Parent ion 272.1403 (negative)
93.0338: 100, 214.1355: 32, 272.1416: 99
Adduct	[M-H]-
Candidate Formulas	C15H19N3O2 (-0.6 ppm), C12H20FN3O3 (-4.7 ppm), C7H20FN5O5 (+10.0 ppm); 15 CHNOPSFCl formulas within 10 ppm
Formula	C15H19N3O2
Precursor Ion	C15H18N3O2-
Fragments	214.1355 C13H16N3-; 93.0338 C6H5O-
Smiles	CCC(C)n1nccc1NC(=O)COc1ccccc1
Instrument	Bruker timsTOF Pro 2
Collision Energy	20/40/60 eV combined
Ccs	186.5
